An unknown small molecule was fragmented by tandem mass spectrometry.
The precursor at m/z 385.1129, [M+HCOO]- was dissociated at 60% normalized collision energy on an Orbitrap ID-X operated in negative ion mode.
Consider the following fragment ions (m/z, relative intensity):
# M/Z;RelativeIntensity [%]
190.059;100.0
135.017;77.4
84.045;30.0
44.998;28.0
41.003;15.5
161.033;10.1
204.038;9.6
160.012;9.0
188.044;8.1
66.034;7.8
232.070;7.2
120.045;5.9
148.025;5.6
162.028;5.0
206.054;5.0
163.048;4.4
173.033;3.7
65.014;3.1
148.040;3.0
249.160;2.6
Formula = C15H15F3N4O2
Smiles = O=C(CCc1ccc(=O)[nH]c1)N1CCn2nc(C(F)(F)F)cc2C1
